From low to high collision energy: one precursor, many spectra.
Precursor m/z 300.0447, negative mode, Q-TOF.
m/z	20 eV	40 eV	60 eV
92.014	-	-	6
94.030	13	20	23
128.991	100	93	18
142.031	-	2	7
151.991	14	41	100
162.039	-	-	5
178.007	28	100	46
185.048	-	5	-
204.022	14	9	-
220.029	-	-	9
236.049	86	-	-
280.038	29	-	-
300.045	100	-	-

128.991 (C6H3ClF-) rules the low-energy spectrum, and 151.991 (C7H3ClNO-) rules the high-energy one.
1. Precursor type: [M-H]-
2. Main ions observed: 280.038 C13H11ClNO4-, 236.049 C12H11ClNO2-, 204.022 C11H7ClNO-, 178.007 C9H5ClNO-, 151.991 C7H3ClNO-, 128.991 C6H3ClF-, 94.030 C5H4NO-
3. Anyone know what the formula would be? C13H13ClFNO4
4. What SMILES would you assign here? COC1CC(NC(=O)c2cc(Cl)ccc2F)(C(=O)O)C1
